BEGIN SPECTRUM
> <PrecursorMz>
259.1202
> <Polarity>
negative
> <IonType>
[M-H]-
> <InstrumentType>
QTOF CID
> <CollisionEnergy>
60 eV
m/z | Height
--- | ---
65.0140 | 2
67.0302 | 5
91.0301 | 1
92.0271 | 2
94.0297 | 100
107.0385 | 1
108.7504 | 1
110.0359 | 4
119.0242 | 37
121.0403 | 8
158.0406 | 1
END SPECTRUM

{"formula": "C13H16N4O2", "smiles": "CC(C)Oc1ncccc1CNC(=O)c1cc[nH]n1"}
